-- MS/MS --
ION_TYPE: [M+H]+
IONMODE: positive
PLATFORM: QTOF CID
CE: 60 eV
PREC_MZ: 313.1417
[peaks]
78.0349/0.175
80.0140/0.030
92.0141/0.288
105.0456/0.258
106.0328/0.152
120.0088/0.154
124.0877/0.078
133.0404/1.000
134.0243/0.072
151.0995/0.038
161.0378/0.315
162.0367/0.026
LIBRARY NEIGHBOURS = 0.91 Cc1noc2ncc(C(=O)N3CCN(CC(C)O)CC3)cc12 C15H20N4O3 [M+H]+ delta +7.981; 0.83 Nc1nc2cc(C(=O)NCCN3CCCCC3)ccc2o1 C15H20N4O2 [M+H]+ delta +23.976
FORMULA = C15H16N6O2
FRAGMENTS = 151.0995 C7H11N4+, 133.0404 C7H5N2O+, 124.0877 C6H10N3+, 105.0456 C6H5N2+
SMILES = n1oc2ncc(C(=O)N3CCn4c(CC)nnc4C3)cc2c1C
